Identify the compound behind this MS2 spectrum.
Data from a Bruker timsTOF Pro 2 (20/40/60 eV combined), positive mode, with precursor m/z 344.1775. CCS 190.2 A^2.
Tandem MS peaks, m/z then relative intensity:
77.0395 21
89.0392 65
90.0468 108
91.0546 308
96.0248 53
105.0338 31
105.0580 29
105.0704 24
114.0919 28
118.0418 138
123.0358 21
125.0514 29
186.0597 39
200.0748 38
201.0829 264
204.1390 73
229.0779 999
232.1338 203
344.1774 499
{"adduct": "[M+H]+", "formula": "C19H22FN3O2", "smiles": "CC1CN(C(=O)c2ccc(CNc3ccc(F)cn3)cc2)CC(C)O1"}
